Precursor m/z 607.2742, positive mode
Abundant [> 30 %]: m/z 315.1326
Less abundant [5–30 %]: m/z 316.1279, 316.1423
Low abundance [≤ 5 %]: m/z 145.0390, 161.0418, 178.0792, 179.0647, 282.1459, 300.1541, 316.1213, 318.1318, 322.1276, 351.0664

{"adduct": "[2M+Na]+", "formula": "C15H20N2O4", "precursor_ion": "C30H40N4NaO8+", "groups": "carboxylic acid; amide; pyridine", "smiles": "Cc1cccc(C(=O)NCC(C(=O)O)C2CCOCC2)n1", "name": "3-[(6-methylpyridin-2-yl)formamido]-2-(oxan-4-yl)propanoic acid", "instrument": "Bruker timsTOF Pro 2", "collision_energy": "60 eV", "ccs": "246.4"}
